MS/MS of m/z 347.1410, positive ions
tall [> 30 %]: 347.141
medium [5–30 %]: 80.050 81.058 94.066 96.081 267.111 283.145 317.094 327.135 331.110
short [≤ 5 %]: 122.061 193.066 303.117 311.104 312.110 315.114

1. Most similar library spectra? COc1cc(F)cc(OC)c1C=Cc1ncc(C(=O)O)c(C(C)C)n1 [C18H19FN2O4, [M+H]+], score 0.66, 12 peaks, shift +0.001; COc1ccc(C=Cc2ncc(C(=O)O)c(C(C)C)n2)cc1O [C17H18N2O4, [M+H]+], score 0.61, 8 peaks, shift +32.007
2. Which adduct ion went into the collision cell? [M+H]+
3. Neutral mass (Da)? 346.1329
4. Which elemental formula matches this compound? C18H19FN2O4
5. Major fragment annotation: 331.110 C17H16FN2O4+, 327.135 C18H19N2O4+, 317.094 C16H14FN2O4+, 311.104 C17H15N2O4+, 267.111 C16H15N2O2+
6. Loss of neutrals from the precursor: FH (hydrogen fluoride) to 327.135
7. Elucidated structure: COc1cc(F)c(C=Cc2ncc(C(=O)O)c(C(C)C)n2)cc1OC
8. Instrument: Bruker timsTOF Pro 2
9. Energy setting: 20/40/60 eV combined
10. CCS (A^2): 190.0
